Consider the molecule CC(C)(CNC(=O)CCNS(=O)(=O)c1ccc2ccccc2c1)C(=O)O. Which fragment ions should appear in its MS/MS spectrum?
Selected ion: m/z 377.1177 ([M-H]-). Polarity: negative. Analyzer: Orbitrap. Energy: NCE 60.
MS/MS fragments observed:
41.9980 / 9, 58.0292 / 14, 70.0292 / 23, 79.9806 / 3, 87.0446 / 2, 116.0711 / 22, 142.0656 / 100, 206.0276 / 48
